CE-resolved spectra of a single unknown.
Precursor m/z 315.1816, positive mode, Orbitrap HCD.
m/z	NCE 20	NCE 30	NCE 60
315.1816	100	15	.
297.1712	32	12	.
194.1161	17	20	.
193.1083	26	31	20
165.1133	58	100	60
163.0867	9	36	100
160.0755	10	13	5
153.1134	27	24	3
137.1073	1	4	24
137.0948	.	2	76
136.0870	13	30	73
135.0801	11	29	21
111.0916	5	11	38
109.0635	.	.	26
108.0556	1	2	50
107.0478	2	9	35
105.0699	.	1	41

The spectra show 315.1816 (C17H23N4O2+) as the strongest signal at low energy, with 163.0867 (C9H11N2O+) taking its place at high energy.
Q: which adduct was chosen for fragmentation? [M+H]+
Which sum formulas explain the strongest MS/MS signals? 297.1712 C17H21N4O+; 194.1161 C9H14N4O+; 193.1083 C9H13N4O+; 165.1133 C8H13N4+; 163.0867 C9H11N2O+; 160.0755 C10H10NO+; 153.1134 C7H13N4+; 137.0948 C7H11N3+
Which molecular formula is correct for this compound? C17H22N4O2
Give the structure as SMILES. Cc1nn(CC)cc1C=NNC(=O)COc1cccc(C)c1C
